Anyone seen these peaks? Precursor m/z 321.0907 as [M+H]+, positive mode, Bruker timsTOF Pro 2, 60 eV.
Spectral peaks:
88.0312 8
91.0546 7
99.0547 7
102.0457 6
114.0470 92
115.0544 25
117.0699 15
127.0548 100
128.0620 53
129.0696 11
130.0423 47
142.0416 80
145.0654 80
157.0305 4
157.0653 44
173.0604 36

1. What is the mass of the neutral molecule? 320.0831
2. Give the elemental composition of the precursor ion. C15H17N2O4S+
3. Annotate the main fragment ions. 145.0654 C10H9O+, 142.0416 C10H6O+, 128.0620 C10H8+, 127.0548 C10H7+, 114.0470 C9H6+
4. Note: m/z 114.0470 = C9H6+
5. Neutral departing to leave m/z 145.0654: C5H8N2O3S
6. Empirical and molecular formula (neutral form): C15H16N2O4S
7. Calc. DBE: 9
8. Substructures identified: lactam, methoxy, sulfonamide, benzene ring, piperazine
9. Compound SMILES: COc1ccc(S(=O)(=O)N2CCNC(=O)C2)c2ccccc12
10. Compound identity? 4-[(4-methoxynaphthalen-1-yl)sulfonyl]piperazin-2-one
